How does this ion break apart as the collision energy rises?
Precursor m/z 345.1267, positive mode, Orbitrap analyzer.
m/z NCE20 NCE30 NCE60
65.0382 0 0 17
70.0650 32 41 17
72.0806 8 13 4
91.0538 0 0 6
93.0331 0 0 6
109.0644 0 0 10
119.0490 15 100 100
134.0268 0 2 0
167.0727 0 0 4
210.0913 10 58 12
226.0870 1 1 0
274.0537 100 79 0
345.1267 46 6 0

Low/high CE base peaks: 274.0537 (C14H12NO3S+) / 119.0490 (C8H7O+).
{"adduct": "[M+H]+", "fragments": "274.0537 C14H12NO3S+, 210.0913 C14H12NO+, 119.0490 C8H7O+, 72.0806 C4H10N+, 70.0650 C4H8N+", "formula": "C18H20N2O3S", "smiles": "Cc1cccc(C(=O)Nc2ccc(S(=O)(=O)N3CCCC3)cc2)c1"}
